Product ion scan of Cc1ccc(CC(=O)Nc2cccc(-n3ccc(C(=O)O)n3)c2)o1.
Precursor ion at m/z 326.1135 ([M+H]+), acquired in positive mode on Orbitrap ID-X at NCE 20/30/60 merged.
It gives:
**major** 95.0489 326.1136
**moderate** 142.0523 214.0613 226.0611 230.0558 308.1029
**minor** 43.0177
